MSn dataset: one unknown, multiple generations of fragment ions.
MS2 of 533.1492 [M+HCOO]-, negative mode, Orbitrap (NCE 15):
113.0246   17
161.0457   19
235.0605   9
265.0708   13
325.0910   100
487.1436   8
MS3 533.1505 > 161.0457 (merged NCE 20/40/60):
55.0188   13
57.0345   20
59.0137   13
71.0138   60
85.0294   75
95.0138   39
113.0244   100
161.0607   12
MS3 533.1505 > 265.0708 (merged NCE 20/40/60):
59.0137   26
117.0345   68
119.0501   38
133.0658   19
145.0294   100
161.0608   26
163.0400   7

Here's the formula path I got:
C22H29O15- -(C16H20O10)-> C6H9O5-
C22H29O15- -(C9H16O9)-> C13H13O6-
Chemical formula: C21H28O13. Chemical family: Phenylpropanoids and polyketides > Cinnamic acids and derivatives > Hydroxycinnamic acids and derivatives. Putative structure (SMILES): O=C(C=Cc1ccc(O)cc1)OCC1OC(O)C(OC2OC(CO)C(O)C(O)C2O)C(O)C1O.
